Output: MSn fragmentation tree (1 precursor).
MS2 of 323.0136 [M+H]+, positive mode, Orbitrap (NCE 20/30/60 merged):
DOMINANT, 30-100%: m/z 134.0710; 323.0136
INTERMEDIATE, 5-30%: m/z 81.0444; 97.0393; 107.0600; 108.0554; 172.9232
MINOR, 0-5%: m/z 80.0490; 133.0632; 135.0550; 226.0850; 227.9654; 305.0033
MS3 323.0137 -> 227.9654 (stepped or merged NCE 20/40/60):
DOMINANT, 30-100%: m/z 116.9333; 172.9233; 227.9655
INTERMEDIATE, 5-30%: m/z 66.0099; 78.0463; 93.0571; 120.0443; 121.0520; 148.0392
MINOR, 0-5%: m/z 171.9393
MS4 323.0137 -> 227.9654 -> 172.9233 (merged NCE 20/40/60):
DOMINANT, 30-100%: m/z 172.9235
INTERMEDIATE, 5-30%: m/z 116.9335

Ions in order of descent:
C12H12BrN4O2+ -(C4H5N3)-> C8H7BrNO2+ -(C3H5N)-> C5H2BrO2+
formula: C12H11BrN4O2
smiles: O=C(NC1CN(c2cnccn2)C1)c1ccc(Br)o1
name: 5-bromo-N-[1-(pyrazin-2-yl)azetidin-3-yl]furan-2-carboxamide
